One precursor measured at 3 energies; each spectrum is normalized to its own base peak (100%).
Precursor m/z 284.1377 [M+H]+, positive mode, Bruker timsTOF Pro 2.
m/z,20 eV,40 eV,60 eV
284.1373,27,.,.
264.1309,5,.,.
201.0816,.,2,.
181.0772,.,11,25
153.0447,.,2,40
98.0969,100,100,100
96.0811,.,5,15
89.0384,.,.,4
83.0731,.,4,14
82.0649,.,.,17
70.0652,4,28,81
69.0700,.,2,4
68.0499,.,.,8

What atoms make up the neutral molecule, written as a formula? C14H16F3N3
What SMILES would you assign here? CN1CCC(Nc2cc(C#N)ccc2C(F)(F)F)CC1
Any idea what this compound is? 3-[(1-methylpiperidin-4-yl)amino]-4-(trifluoromethyl)benzonitrile
